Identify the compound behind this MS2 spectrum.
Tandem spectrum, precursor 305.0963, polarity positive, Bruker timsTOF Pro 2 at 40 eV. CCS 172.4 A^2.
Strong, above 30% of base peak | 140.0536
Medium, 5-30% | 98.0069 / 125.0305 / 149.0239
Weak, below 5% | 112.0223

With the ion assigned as [M+H]+, the free molecule has mass 305.0963 - 1.0073 = 304.0890.
10 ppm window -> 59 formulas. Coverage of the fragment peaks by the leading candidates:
C8H16N8OS2 +0.6 ppm, 100%
C10H11F3N6O2 -1.8 ppm, 100%
C15H16N2O3S +2.8 ppm, 100%
Coverage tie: C15H16N2O3S and C8H16N8OS2. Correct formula C15H16N2O3S, mass error +2.8 ppm, RDBE 9.
So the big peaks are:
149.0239 C8H5O3+, loss of C7H12N2S
140.0536 C7H10NS+, loss of C8H7NO3
125.0305 C6H7NS+, loss of C9H10NO3
112.0223 C5H6NS+, loss of C10H11NO3
The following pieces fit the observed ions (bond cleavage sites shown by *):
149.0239 *C(=O)c1ccc(C(=O)O)cc1
140.0536 *C(C)(CC)c1nccs1
112.0223 *C(*)(C)c1nccs1
What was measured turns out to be CCC(C)(NC(=O)c1ccc(C(=O)O)cc1)c1nccs1, i.e. C15H16N2O3S.
